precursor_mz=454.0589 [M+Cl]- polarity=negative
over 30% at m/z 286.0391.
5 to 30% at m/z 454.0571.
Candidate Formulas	C20H22ClN3OS2 (+0.5 ppm), C17H17N5O6S (-1.1 ppm), C21H9N9O2 (+3.8 ppm), C13H24F2N3O4PS2 (-4.5 ppm); 118 CHNOPSFCl formulas within 5 ppm
Formula	C17H17N5O6S
Class	Nucleosides, nucleotides, and analogues / Purine nucleosides
Smiles	O=[N+]([O-])c1ccc(CSc2ncnc3c2ncn3C2OC(CO)C(O)C2O)cc1
Instrument	Orbitrap ID-X
Collision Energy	NCE 15%
